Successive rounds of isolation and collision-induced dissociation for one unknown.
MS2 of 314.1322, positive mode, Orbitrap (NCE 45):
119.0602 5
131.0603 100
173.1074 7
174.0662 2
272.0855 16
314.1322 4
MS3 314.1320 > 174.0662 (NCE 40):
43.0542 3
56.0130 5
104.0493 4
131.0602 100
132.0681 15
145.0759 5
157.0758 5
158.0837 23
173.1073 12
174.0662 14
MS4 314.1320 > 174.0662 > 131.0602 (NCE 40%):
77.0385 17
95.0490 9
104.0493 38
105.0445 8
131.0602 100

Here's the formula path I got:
C17H20N3OS+ -(C8H12S)-> C9H8N3O+ -(CHNO)-> C8H7N2+
1. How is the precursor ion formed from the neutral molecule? [M+H]+
2. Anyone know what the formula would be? C17H19N3OS
3. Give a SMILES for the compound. CC(C)n1cnc2cc(CNC(=O)Cc3ccsc3)ccc21
4. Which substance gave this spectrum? N-{[1-(PROPAN-2-YL)-1H-1,3-BENZODIAZOL-5-YL]METHYL}-2-(THIOPHEN-3-YL)ACETAMIDE
